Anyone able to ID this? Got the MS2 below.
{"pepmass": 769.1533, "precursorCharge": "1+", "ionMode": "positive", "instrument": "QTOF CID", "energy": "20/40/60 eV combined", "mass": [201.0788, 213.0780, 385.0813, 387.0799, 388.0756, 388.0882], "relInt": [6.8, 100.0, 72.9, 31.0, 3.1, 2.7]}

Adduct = [2M+H]+
Formula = C17H13ClN6O3
Smiles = Cn1c(=O)c2ccccc2n2c(CNc3ccc(Cl)c([N+](=O)[O-])c3)nnc12
